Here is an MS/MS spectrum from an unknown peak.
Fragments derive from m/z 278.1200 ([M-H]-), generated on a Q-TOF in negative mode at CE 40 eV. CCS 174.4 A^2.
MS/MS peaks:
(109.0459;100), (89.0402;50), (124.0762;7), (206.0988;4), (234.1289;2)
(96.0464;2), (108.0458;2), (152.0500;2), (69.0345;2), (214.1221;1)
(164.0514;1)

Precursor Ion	C15H17FNO3-
Formula	C15H18FNO3
Groups	carboxylic acid; amide; benzene ring; piperidine; aryl fluoride
Smiles	Cc1c(F)cccc1C(=O)N1CCC(CC(=O)O)CC1
